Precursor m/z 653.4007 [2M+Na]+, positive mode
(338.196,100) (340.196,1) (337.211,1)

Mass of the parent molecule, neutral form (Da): 315.2059
Write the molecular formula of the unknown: C17H25N5O
MS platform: Bruker timsTOF Pro 2
Energy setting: stepped 20/40/60 eV
Collision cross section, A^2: 256.4
